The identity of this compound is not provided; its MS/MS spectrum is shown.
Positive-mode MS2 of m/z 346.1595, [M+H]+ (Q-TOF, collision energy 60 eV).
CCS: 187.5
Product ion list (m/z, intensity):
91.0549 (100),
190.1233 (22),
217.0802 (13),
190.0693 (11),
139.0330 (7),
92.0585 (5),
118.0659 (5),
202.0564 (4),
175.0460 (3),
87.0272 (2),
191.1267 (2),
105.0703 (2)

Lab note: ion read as [M+H]+, so M = 346.1595 - 1.0073 = 345.1522 Da.
My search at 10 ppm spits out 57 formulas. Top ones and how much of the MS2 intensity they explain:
C15H24FN3O3S -0.1 ppm, 91%
C18H23N3O2S +3.3 ppm, 99%
C10H19N9O5 +3.8 ppm, 99%
C15H21F2N3O4 +6.4 ppm, 99%
C13H21F2N7S -7.2 ppm, 97%
Although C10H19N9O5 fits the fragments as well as C18H23N3O2S does, the formula is C18H23N3O2S (+3.3 ppm, RDBE 9).
Interpretation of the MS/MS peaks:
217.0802 C12H13N2S+, loss of C6H11NO2
190.1233 C12H16NO+, loss of C6H8N2OS
139.0330 C6H7N2S+, loss of C12H17NO2
118.0659 C8H8N+, loss of C10H16N2O2S
91.0549 C7H7+, loss of C11H17N3O2S; benzyl/tropylium
Annotation: CCc1cnc(NC(=O)C(c2ccccc2)N2CCC(O)CC2)s1, C18H23N3O2S
